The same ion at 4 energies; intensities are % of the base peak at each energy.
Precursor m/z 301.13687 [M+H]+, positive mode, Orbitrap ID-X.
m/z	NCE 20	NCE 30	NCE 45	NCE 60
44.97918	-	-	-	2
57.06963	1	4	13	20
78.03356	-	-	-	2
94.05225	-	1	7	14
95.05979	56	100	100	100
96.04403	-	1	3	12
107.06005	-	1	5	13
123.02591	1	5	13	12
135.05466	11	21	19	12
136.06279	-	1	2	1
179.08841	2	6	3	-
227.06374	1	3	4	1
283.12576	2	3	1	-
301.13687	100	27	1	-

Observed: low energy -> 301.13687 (C17H21N2OS+) base peak; high energy -> 95.05979 (C5H7N2+) base peak.
Q: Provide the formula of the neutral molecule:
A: C17H20N2OS
Q: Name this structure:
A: 2-[(4-tert-butylphenyl)sulfanyl]-N-(pyridin-2-yl)acetamide
Q: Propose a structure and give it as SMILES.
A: CC(C)(C)c1ccc(SCC(=O)Nc2ccccn2)cc1
